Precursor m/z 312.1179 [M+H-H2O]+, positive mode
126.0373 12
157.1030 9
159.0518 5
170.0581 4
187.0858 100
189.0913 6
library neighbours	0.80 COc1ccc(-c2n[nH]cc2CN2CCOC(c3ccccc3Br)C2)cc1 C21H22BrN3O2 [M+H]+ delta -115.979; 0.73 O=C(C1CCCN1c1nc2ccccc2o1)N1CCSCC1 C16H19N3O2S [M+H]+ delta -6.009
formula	C17H19N3O2S
precursor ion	C17H18N3OS+
groups	amide; lactam; benzene ring; thiazole
smiles	Cc1cnc(C(C)NC(=O)c2ccccc2N2CCCC2=O)s1
instrument	Bruker timsTOF Pro 2
collision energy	40 eV
ccs	168.2
